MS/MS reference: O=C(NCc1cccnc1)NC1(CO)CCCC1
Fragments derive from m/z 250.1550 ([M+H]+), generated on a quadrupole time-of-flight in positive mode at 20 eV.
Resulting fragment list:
81.0703	10	C6H9+
92.0494	5	C6H6N+
98.0970	6	C6H12N+
99.0810	2	C6H11O+
109.0766	2	C6H9N2+
116.1073	37	C6H14NO+
135.0557	46	C7H7N2O+
152.0822	100	C7H10N3O+
250.1550	34	C13H20N3O2+
Ion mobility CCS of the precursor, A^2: 162.7
